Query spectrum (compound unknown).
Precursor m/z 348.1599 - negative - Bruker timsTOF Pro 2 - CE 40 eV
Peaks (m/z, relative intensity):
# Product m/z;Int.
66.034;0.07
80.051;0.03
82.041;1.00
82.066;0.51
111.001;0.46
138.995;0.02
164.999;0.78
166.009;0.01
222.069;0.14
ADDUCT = [M-H]-
FORMULA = C17H24ClN5O
SMILES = CC(C)CC(NC(=O)N(C)Cc1ncnn1C)c1ccc(Cl)cc1
